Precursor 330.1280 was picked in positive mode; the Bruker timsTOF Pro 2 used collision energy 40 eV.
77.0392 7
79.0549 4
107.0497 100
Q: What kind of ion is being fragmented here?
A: [M+H]+
Q: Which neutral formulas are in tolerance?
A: C17H16F5N (+1.3 ppm), C17H19N3O2S (+2.8 ppm), C11H21F2N3O4S (-4.1 ppm), C13H19N3O7 (-4.8 ppm), C14H23N3O2S2 (-7.4 ppm); 53 CHNOPSFCl formulas within 10 ppm
Q: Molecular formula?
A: C17H19N3O2S
Q: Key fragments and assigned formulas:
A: 107.0497 C7H7O+; 79.0549 C6H7+; 77.0392 C6H5+
Q: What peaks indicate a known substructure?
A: 77.0392 = phenyl
Q: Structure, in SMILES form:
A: CN(C)CCN(Cc1cccc(O)c1)C(=O)c1cc(C#N)cs1
